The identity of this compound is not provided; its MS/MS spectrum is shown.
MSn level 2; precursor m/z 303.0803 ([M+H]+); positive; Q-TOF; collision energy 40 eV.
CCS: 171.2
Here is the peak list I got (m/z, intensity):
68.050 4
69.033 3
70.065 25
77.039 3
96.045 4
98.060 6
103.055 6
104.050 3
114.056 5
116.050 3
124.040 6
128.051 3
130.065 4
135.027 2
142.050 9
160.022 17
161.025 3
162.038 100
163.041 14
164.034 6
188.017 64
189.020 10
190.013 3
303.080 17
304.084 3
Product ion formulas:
188.017 C10H6NOS+, 162.038 C9H8NS+, 70.065 C4H8N+
Interpret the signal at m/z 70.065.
C4H8N+
Fingerprint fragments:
77.039 = phenyl, 70.065 = pyrrolinium (proline/pyrrolidine immonium)
Give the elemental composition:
C15H14N2O3S
Deduced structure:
O=C(O)C1CCN(C(=O)c2cc(-c3ccccc3)ns2)C1
Name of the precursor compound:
1-(3-phenyl-1,2-thiazole-5-carbonyl)pyrrolidine-3-carboxylic acid
